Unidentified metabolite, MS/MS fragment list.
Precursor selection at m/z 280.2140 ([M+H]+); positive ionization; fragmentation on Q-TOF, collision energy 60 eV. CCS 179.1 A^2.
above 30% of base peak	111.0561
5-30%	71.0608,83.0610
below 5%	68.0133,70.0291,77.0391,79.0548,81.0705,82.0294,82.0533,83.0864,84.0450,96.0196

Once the [M+H]+ adduct is accounted for, M = 280.2140 - 1.0073 = 279.2067 Da.
Within 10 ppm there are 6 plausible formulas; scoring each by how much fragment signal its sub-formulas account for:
C11H26FN5O2 -1.2 ppm, 72%
C14H25N5O +2.9 ppm, 100%
C12H30N3O2P -3.0 ppm, 7%
C11H29N5OS -9.2 ppm, 6%
Top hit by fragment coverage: C14H25N5O [+2.9 ppm, RDBE 5]
Diagnostic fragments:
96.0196 C3H2N3O+, loss of C11H24N2
83.0864 C6H11+, loss of C8H15N5O
82.0294 C4H4NO+, loss of C10H22N4
81.0705 C6H9+, loss of C8H17N5O
68.0133 C3H2NO+, loss of C11H24N4
Bond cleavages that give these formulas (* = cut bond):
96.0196 *C(=O)c1cn(*)nn1
83.0864 *C1CCCCC1
82.0294 *CCCNC(*)=O
81.0705 *C1CCCCC1
Candidate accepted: NCCn1cc(C(=O)NCCCC2CCCCC2)nn1, C14H25N5O.
